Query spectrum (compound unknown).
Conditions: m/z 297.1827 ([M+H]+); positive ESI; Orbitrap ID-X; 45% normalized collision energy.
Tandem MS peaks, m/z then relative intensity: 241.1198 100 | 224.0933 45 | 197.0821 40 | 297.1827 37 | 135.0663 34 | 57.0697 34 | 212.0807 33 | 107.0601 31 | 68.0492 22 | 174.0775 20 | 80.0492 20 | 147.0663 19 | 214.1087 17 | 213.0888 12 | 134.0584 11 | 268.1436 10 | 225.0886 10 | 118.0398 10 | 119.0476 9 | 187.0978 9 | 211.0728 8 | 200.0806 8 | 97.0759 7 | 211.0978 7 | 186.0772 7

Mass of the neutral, [M+H]+ basis: 297.1827 - 1.0073 = 296.1754 Da
Within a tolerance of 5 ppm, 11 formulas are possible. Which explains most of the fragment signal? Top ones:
C13H29FN2S2 -0.7 ppm, 63%
C16H20N6 +1.6 ppm, 100%
C13H21FN6O -2.2 ppm, 42%
C12H25FN2O5 +2.3 ppm, 63%
C8H24N8O2S +3.8 ppm, 68%
Result: C16H20N6 explains the most MS/MS signal at +1.6 ppm, RDBE 10.
Top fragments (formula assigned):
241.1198 C12H13N6+, loss of butene (C4H8)
224.0933 C12H10N5+, loss of C4H11N
213.0888 C10H9N6+, loss of C6H12
212.0807 C10H8N6+, loss of C6H13
135.0663 C6H7N4+, loss of C10H14N2
107.0601 C6H7N2+, loss of C10H14N4
57.0697 C4H9+, loss of C12H12N6; butyl cation
Correct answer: CC(C)Cn1ncc(Nc2ncnc3[nH]ccc23)c1C1CC1 with formula C16H20N6
